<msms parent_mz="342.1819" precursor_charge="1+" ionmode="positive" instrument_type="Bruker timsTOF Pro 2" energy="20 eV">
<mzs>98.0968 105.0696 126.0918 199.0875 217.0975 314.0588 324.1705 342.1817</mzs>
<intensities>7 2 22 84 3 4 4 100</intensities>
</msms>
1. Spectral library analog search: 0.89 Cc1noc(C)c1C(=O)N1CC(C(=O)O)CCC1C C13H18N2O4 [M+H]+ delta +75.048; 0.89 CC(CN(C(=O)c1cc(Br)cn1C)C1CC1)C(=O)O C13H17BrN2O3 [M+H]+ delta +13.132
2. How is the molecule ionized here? [M+H]+
3. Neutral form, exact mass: 341.1739
4. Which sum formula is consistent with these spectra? C19H23N3O3
5. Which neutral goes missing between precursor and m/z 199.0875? C7H13NO2
6. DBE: 10
7. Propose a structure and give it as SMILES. c1cccc(CCn2ccc(C(=O)N3CC(C(=O)O)CCC3C)n2)c1
